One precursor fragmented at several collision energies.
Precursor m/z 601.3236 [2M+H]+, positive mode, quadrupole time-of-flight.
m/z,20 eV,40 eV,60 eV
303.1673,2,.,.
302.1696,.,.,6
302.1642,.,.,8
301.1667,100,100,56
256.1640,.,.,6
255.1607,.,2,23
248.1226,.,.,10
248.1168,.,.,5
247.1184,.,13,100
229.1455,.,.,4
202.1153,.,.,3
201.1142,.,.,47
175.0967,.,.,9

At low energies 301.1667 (C16H21N4O2+) dominates the spectrum; 247.1184 (C12H15N4O2+) does so at high energies.
formula	C16H20N4O2
smiles	CC(OCC1CC1)C(=O)Nc1cccc(-c2nncn2C)c1
